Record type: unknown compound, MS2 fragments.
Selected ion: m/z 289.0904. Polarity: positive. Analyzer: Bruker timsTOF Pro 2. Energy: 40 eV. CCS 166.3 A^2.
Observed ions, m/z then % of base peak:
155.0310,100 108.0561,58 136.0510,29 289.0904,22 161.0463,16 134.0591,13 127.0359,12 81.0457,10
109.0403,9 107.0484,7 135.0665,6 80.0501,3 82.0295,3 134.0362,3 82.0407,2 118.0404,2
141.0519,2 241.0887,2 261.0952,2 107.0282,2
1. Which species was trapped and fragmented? [M+H]+
2. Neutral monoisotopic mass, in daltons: 288.0823
3. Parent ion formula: C14H11F2N4O+
4. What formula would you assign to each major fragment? 161.0463 C7H5N4O+; 155.0310 C8H5F2O+; 134.0591 C8H8NO+
5. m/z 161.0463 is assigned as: C7H5N4O+
6. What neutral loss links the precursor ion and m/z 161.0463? C7H6F2
7. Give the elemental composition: C14H10F2N4O
8. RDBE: 11
9. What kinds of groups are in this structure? amide; benzene ring; pyridine; aryl fluoride
10. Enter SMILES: Cc1cc(C(=O)Nc2ccc3nncn3c2)c(F)cc1F
11. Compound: 2,4-difluoro-5-methyl-N-{[1,2,4]triazolo[4,3-a]pyridin-6-yl}benzamide
